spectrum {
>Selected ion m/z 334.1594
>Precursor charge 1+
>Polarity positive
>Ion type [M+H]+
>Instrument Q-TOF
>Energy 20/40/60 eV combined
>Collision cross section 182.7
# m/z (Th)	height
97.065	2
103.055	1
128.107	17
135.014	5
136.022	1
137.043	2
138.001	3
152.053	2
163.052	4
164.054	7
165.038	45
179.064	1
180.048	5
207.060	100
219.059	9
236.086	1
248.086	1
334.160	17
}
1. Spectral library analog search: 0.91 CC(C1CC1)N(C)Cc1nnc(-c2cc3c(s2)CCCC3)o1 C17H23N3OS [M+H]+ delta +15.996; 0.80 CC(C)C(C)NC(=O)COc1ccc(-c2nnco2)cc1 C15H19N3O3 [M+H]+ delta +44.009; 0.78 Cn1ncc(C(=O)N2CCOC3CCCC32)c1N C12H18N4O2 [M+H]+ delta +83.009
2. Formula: C17H23N3O2S
3. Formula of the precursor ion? C17H24N3O2S+
4. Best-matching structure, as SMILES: CC(NCc1nnc(-c2cc3c(s2)CCCC3)o1)C1CCOC1
